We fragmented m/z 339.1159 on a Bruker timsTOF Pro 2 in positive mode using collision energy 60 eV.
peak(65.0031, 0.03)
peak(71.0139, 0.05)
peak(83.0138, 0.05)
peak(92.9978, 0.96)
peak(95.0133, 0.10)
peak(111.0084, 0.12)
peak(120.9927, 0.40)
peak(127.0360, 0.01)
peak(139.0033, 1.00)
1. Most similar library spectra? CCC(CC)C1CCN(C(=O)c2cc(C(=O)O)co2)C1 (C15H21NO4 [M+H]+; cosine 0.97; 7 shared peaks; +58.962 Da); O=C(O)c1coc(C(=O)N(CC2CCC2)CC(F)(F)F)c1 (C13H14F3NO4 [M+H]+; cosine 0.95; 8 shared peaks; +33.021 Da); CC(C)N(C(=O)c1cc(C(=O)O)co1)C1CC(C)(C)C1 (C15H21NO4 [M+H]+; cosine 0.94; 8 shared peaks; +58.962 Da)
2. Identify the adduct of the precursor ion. [M+H]+
3. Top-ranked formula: C16H16F2N2O4
4. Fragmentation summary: 139.0033 C6H3O4+
5. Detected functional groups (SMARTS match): carboxylic acid, amide, tertiary amine, benzene ring, furan, aryl fluoride
6. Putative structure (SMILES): CN(C)C(CNC(=O)c1cc(C(=O)O)co1)c1c(F)cccc1F
7. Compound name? 5-{[2-(2,6-difluorophenyl)-2-(dimethylamino)ethyl]carbamoyl}furan-3-carboxylic acid
